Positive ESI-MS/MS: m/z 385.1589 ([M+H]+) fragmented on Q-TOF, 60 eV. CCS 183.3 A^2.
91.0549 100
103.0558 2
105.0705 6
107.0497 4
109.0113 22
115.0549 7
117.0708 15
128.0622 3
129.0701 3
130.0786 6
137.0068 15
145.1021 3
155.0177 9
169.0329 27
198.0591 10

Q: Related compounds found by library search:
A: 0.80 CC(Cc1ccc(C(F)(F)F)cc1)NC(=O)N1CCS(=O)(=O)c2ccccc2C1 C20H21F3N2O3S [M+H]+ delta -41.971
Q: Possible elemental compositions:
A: C21H24N2O3S (+2.2 ppm), C17H28Cl2F2N2O (-7.9 ppm), C10H22ClFN10O3 (-8.5 ppm); 112 CHNOPSFCl formulas within 10 ppm
Q: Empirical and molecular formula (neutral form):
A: C21H24N2O3S
Q: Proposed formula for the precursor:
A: C21H25N2O3S+
Q: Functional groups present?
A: sulfone; urea; benzene ring
Q: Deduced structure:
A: O=C(NC(Cc1ccccc1)C1CC1)N1CCS(=O)(=O)c2ccccc2C1
